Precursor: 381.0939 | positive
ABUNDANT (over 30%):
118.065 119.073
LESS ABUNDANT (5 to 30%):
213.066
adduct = [M+H]+
candidate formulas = C15H14F2N6O2S (-0.2 ppm), C17H20N2O4S2 (+0.5 ppm), C10H14F6N6OS (+3.2 ppm), C14H18F2N2O6S (+3.3 ppm), C16H15F2N4O3P (+4.3 ppm); 86 CHNOPSFCl formulas within 5 ppm
formula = C17H20N2O4S2
precursor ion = C17H21N2O4S2+
rdbe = 9
smiles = Cc1ccc(S(=O)(=O)N2CCc3ccccc32)c(C)c1NS(C)(=O)=O
instrument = Orbitrap ID-X
collision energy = merged NCE 15/20/60
